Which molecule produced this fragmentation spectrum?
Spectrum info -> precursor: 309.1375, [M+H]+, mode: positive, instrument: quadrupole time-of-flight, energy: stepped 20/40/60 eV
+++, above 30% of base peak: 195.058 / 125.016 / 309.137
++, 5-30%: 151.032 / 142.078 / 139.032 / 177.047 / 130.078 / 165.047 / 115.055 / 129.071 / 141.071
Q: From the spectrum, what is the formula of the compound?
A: C16H21ClN2O2
Q: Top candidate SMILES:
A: NC1CCN(C(=O)C2(c3ccccc3Cl)CCOCC2)C1
